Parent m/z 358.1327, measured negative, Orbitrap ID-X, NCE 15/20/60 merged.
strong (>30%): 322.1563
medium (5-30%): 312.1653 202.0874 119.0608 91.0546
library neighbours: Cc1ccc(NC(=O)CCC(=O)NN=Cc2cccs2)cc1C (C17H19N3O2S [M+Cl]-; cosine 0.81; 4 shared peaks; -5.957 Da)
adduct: [M+Cl]-
neutral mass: 323.1634
formula: C19H21N3O2
neutral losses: ClH (hydrogen chloride) to 322.1563
groups: amide; benzene ring
smiles: CC(C)C(NC(=O)c1ccccc1)C(=O)NN=Cc1ccccc1
